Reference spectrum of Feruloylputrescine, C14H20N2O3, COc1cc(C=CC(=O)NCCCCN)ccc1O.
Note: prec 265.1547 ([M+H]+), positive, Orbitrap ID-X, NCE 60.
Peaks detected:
"Product m/z","Relative intensity"
"145.0282","1.00"
"117.0332","0.92"
"89.0382","0.28"
"149.0595","0.27"
"177.0548","0.16"
"72.0804","0.10"
"134.0361","0.07"
"135.0439","0.03"
